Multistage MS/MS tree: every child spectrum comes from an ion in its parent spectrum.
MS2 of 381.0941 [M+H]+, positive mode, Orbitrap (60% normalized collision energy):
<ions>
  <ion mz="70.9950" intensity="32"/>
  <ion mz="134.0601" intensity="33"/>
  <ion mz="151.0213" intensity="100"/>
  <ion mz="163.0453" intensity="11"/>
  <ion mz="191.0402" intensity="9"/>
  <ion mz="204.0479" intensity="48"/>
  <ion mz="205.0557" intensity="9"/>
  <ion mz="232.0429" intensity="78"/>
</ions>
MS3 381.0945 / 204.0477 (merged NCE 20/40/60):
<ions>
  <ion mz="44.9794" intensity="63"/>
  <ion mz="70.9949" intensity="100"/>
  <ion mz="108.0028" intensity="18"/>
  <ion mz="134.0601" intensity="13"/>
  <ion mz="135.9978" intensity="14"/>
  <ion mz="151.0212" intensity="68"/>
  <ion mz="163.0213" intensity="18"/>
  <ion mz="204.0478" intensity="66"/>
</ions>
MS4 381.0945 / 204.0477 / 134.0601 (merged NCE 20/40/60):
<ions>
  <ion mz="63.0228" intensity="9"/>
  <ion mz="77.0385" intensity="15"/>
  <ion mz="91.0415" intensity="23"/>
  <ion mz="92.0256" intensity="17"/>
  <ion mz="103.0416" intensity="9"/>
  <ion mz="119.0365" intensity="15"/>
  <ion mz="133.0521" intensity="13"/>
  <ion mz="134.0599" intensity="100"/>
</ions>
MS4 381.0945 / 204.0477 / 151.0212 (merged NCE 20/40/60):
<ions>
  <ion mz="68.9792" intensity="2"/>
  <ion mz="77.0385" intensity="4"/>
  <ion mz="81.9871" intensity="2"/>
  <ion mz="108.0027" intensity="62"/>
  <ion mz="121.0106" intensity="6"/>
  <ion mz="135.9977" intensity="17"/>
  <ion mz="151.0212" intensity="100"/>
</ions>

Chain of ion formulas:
C17H21N2O4S2+, minus C6H11NO3S gives C11H10NOS+, minus C3H3N gives C8H7OS+
Q: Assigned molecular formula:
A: C17H20N2O4S2
Q: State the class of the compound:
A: Amino acids, peptides, and analogues
Q: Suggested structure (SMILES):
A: c1(C(=O)NC(CCSC)C(=O)O)sc(-c2cccc(OC)c2)nc1C
